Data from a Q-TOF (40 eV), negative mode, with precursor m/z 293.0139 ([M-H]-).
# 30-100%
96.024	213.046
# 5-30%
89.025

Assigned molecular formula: C13H8ClFN2O3. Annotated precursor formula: C13H7ClFN2O3-. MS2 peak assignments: 213.046 C12H6FN2O-; 96.024 C5H3FN-. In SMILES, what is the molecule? O=C(O)c1cc(Cl)cc(NC(=O)c2cncc(F)c2)c1.
